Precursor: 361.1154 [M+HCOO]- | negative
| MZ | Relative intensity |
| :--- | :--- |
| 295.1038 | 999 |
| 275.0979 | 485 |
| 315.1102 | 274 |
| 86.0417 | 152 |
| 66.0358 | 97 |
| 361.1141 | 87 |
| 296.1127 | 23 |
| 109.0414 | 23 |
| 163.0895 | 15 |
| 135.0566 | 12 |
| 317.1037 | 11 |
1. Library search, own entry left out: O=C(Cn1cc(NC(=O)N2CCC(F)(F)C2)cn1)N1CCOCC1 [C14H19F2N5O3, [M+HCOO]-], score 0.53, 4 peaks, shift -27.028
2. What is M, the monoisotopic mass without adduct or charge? 316.1169
3. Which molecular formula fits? C13H18F2N4OS
4. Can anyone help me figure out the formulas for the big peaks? 315.1102 C13H17F2N4OS-, 295.1038 C13H16FN4OS-, 86.0417 C4H5FN-
5. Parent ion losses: CH2O2 (formic acid from the adduct) to 315.1102
6. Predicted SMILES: O=C(NC1CCN(c2nccs2)CC1)NC1CC(F)(F)C1
7. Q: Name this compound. 3-(3,3-difluorocyclobutyl)-1-[1-(1,3-thiazol-2-yl)piperidin-4-yl]urea
8. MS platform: Bruker timsTOF Pro 2
9. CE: stepped 20/40/60 eV
10. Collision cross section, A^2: 185.1
